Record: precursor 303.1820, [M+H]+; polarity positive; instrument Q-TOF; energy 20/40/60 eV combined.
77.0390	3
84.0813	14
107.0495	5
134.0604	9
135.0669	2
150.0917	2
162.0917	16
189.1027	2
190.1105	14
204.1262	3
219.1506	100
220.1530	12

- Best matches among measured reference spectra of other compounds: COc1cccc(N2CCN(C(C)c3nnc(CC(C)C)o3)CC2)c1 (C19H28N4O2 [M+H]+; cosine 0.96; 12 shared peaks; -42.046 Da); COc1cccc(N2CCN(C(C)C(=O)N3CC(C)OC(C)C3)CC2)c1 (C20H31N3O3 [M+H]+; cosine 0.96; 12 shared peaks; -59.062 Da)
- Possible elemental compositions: C16H22N4O2 (+1.5 ppm), C13H23FN4O3 (-2.3 ppm), C14H27N2O3P (-4.0 ppm), C15H27ClN2O2 (-4.6 ppm), C14H21F3N4 (+9.6 ppm); 16 CHNOPSFCl formulas within 10 ppm
- Elemental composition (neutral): C16H22N4O2
- Diagnostic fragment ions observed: 77.0390 = phenyl
- Unsaturation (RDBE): 8
- Can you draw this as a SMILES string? COc1cccc(N2CCN(C(C)c3nnc(C)o3)CC2)c1
